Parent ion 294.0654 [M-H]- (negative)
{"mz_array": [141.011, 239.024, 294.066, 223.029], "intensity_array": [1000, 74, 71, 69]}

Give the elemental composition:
C13H14ClN3O3
Can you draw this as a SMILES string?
n1onc(CC)c1NC(=O)COc1ccc(Cl)c(C)c1
Instrument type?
Bruker timsTOF Pro 2
Energy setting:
20 eV
CCS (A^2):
167.1
